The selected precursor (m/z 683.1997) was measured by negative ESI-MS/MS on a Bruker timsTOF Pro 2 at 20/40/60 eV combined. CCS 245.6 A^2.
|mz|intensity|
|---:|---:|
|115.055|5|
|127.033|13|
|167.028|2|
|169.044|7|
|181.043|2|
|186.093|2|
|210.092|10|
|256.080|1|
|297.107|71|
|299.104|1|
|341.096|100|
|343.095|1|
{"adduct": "[2M-H]-", "formula": "C18H18N2O3S", "fragments": "341.096 C18H17N2O3S-; 297.107 C17H17N2OS-; 169.044 C7H9N2OS-; 127.033 C5H7N2S-; 115.055 C9H7-", "smiles": "O=C(O)c1csc(CCNC(=O)C2CC23CCc2ccccc23)n1"}
